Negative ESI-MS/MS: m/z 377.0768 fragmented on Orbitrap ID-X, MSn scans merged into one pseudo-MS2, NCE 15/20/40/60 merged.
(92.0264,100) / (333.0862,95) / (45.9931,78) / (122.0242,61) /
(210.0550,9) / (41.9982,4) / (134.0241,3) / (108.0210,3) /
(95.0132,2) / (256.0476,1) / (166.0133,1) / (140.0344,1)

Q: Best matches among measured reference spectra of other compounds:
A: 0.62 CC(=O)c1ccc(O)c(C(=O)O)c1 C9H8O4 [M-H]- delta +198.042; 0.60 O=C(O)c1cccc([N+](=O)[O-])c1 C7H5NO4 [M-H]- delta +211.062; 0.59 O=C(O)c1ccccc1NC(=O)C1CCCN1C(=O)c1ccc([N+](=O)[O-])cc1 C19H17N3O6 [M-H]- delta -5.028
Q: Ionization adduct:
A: [M-H]-
Q: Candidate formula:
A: C20H14N2O6
Q: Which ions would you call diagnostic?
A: 41.9982 = cyanate
Q: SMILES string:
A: O=C(Nc1ccc(Oc2ccccc2)cc1)c1cccc([N+](=O)[O-])c1C(=O)O
